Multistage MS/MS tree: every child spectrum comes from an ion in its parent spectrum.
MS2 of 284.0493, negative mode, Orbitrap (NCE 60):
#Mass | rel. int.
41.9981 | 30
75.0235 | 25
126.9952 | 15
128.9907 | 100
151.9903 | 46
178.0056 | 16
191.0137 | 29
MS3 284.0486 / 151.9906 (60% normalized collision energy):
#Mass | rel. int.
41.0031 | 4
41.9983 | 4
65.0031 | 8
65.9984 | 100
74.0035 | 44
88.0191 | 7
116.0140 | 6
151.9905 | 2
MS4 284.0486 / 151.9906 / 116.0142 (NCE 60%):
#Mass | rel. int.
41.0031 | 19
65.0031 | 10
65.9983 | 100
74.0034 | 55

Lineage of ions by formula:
C13H12ClFNO3-, minus C6H9FO2 gives C7H3ClNO-, minus ClH gives C7H2NO-
Adduct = [M-H]-
Formula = C13H13ClFNO3
Smiles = O=C(NC1(C(=O)O)CCCC1)c1cc(Cl)ccc1F
